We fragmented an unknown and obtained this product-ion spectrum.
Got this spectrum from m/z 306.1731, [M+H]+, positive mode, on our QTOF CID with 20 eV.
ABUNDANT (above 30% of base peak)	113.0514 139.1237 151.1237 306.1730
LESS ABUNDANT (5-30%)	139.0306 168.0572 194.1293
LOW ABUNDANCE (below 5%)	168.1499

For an [M+H]+ ion, the uncharged species has mass 306.1731 - 1.0073 = 305.1658 Da.
Formula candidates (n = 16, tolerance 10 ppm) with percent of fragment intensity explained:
C12H21F2N5O2 -1.7 ppm, 93%
C15H20FN5O +2.1 ppm, 100%
C13H25FN3O2P -3.3 ppm, 93%
We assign C15H20FN5O, which fits the MS/MS peaks best (+2.1 ppm; RDBE = 8).
Here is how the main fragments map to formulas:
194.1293 C10H16N3O+, loss of C5H5FN2
168.0572 C7H7FN3O+, loss of C8H14N2
139.1237 C8H15N2+, loss of C7H6FN3O
139.0306 C6H4FN2O+, loss of C9H17N3
113.0514 C5H6FN2+, loss of C10H15N3O
Matched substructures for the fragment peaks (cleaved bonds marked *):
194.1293 *C(=O)NCc1c(CC)nn(C)c1CC
168.0572 *CNC(=O)Nc1ccncc1F
139.1237 *c1c(CC)nn(C)c1CC
139.0306 *C(=O)Nc1ccncc1F
ID: CCc1nn(C)c(CC)c1CNC(=O)Nc1ccncc1F  FORMULA: C15H20FN5O
